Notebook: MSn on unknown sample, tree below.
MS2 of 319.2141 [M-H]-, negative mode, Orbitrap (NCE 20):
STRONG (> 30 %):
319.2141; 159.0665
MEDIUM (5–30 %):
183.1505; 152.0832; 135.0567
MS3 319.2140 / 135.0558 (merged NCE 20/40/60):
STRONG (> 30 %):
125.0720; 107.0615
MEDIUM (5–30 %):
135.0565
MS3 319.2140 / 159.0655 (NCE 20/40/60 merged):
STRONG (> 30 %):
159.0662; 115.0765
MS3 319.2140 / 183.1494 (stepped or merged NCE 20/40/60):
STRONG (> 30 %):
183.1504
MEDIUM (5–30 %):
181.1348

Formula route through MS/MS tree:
C17H27N4O2-, minus C10H20N2O gives C7H7N2O-
C17H27N4O2-, minus C7H8N2O gives C10H19N2O-
Formula	C17H28N4O2
Smiles	Cc1n[nH]c(C)c1CC(=O)N1CCC(C(=O)NCC(C)C)CC1
